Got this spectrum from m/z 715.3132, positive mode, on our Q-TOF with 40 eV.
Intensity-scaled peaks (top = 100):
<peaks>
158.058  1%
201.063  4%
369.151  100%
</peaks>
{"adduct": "[2M+Na]+", "neutral_mass": "346.1617", "formula": "C15H21F3N4O2", "precursor_ion": "C30H42F6N8NaO4+", "groups": "tertiary amine; urea; pyridine; piperazine; trifluoromethyl", "smiles": "Cc1cc(C)c(CNC(=O)N2CCN(CC(F)(F)F)CC2)c(=O)[nH]1"}
